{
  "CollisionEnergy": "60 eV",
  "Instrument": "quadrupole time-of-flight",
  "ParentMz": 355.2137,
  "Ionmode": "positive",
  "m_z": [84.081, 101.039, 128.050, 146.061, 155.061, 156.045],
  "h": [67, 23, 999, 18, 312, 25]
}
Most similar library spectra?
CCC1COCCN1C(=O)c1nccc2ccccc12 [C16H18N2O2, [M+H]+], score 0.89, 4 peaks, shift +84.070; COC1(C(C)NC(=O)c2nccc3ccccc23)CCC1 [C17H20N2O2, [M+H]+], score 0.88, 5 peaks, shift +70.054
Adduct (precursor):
[M+H]+
What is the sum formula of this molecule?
C20H26N4O2
Peak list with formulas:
155.061 C10H7N2+; 128.050 C9H6N+; 84.081 C5H10N+
Substructure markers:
84.081 = tetrahydropyridinium (piperidine type)
Unsaturation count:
10
2D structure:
C(=O)(NC1CCN(C(=O)NC(C)(C)C)CC1)c1nccc2ccccc12
